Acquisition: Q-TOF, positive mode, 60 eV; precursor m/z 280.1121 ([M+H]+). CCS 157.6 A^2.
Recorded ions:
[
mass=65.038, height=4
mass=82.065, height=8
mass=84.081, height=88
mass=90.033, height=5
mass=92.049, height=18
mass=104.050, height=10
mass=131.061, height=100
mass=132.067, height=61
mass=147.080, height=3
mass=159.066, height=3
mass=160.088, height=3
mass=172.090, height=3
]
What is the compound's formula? C13H17N3O2S
Enter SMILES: Cc1nc2ccccc2n1S(=O)(=O)N1CCCCC1
